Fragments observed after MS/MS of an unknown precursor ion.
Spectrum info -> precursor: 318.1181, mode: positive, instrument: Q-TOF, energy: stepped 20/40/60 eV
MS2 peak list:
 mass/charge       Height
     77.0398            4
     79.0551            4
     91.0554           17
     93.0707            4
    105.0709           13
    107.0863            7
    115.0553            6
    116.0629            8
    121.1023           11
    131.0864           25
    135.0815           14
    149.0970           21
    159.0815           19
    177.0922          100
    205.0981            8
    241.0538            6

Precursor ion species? [M+H]+
Empirical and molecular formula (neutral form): C14H20FNO4S
What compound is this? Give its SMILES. Cc1cc(C)c(S(=O)(=O)N(C)CCF)c(C)c1CC(=O)O
